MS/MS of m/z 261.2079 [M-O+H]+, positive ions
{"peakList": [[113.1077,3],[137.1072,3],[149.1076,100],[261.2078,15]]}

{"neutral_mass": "276.1950", "formula": "C15H24N4O", "fragments": "149.1076 C9H13N2+", "smiles": "CC1CN(c2ccc(C(=O)N(C)C)cn2)CC(C)N1C", "instrument": "Bruker timsTOF Pro 2", "collision_energy": "20 eV", "ccs": "118.1"}
